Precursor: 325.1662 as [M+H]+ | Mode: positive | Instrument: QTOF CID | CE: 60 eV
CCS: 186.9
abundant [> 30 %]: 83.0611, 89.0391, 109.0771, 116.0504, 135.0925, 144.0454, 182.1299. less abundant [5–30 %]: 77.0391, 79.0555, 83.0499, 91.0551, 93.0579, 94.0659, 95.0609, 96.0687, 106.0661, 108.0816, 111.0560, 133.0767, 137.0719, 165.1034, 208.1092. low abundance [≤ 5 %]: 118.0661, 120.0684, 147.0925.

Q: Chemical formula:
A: C18H20N4O2
Q: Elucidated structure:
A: Cn1cncc1C1CC(NC(=O)c2cc3ccccc3[nH]2)CCO1
